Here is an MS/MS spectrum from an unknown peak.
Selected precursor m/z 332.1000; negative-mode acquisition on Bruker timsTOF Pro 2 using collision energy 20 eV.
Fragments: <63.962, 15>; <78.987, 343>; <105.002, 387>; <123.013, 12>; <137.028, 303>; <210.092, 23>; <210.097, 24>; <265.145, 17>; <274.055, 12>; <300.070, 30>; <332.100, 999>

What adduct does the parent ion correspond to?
[M-H]-
What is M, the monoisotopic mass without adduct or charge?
333.1069
Formula, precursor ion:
C14H22NO4S2-
What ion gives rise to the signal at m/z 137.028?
C4H9O3S-
What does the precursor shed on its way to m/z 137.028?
C10H13NOS
Neutral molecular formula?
C14H23NO4S2
Deduced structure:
COCCS(=O)(=O)CC(=O)NC(c1cccs1)C(C)(C)C
